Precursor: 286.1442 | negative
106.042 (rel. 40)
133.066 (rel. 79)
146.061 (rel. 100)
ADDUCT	[M-H]-
CANDIDATE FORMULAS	C7H19F2N7O3 (-0.9 ppm), C17H21NO3 (-2.3 ppm), C10H18FN7O2 (+3.0 ppm); 10 CHNOPSFCl formulas within 5 ppm
FORMULA	C17H21NO3
FRAGMENTS	146.061 C9H8NO-; 133.066 C9H9O-; 106.042 C7H6O-
CLASS	Phenethylamines
SMILES	CC(NCCc1ccc(O)cc1)C(O)c1ccc(O)cc1
NAME	ritodrine
INSTRUMENT	Orbitrap ID-X
COLLISION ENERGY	NCE 60%
